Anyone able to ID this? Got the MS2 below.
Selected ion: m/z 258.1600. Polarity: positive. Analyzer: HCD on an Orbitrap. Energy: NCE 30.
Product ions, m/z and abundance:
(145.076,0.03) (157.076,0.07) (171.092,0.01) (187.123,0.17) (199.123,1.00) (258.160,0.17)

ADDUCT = [M+H]+
FORMULA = C15H19N3O
GROUPS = amide; benzene ring; pyrazole
SMILES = c1ccccc1-n1cc(CNC(C)=O)c(C(C)C)n1
